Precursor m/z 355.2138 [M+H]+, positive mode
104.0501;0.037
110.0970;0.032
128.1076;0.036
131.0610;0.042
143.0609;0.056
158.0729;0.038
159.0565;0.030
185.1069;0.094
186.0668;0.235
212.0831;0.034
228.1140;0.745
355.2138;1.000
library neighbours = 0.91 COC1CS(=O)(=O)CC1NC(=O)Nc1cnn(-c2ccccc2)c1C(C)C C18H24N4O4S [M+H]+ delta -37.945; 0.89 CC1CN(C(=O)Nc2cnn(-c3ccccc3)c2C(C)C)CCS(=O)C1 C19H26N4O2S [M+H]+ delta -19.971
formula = C20H26N4O2
groups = urea; benzene ring; pyrazole
name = 3-{2,2-dimethyl-3-oxabicyclo[3.1.0]hexan-1-yl}-1-[1-phenyl-5-(propan-2-yl)-1H-pyrazol-4-yl]urea
smiles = CC(C)c1c(NC(=O)NC23CC2COC3(C)C)cnn1-c1ccccc1
instrument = Bruker timsTOF Pro 2
collision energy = 20/40/60 eV combined
ccs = 188.9
